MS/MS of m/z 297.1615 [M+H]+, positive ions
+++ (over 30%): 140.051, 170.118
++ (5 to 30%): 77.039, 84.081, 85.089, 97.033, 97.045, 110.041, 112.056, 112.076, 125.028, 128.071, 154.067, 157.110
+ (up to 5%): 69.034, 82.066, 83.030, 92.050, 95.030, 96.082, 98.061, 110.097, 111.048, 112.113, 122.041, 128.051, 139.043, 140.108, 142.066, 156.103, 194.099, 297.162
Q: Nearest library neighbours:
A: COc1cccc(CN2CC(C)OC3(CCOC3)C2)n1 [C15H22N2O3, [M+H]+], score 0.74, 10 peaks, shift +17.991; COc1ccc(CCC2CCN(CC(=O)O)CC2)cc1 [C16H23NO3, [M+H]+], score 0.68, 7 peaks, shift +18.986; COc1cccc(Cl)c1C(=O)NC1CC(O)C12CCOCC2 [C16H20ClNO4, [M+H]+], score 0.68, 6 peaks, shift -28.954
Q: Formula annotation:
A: C15H21FN2O3
Q: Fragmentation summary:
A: 170.118 C9H16NO2+, 157.110 C8H15NO2+, 140.051 C7H7FNO+, 128.071 C6H10NO2+, 125.028 C6H4FNO+, 112.056 C6H7FN+, 110.041 C6H5FN+, 97.033 C5H4FN+
Q: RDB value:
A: 6
Q: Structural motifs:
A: methoxy, tertiary amine, pyridine, morpholine, aryl fluoride
Q: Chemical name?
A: rac-2-{[(4aR,7aS)-2,2-dimethyl-hexahydro-2H-furo[3,4-b][1,4]oxazin-4-yl]methyl}-3-fluoro-6-methoxypyridine
Q: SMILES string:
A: COc1ccc(F)c(CN2CC(C)(C)OC3COCC32)n1
Q: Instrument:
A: Bruker timsTOF Pro 2
Q: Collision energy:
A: 40 eV
Q: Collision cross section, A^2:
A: 164.9
